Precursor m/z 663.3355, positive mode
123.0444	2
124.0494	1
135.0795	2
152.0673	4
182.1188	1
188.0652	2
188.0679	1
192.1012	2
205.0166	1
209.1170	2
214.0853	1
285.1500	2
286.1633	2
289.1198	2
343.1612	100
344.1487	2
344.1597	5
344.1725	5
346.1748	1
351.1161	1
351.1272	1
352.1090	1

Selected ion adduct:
[2M+Na]+
Neutral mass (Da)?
320.1736
MolecularFormula:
C17H24N2O4
Deduce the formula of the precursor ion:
C34H48N4NaO8+
Calculate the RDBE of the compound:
7
Inferred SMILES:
C1(CN(CC(=O)O)C2CC(NC(=O)c3cc(C)oc3C)C2)CC1
Proposed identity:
2-[(cyclopropylmethyl)[3-(2,5-dimethylfuran-3-amido)cyclobutyl]amino]acetic acid
Instrument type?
Bruker timsTOF Pro 2
Collision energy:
stepped 20/40/60 eV
Collision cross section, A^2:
264.1
